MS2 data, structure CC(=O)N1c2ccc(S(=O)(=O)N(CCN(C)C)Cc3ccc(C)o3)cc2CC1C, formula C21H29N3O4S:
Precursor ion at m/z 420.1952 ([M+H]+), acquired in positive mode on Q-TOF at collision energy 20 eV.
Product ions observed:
420.196   39%; 338.154   2%; 328.152   6%; 326.154   68%; 324.138   4%; 95.049   100%
CCS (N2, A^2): 204.1
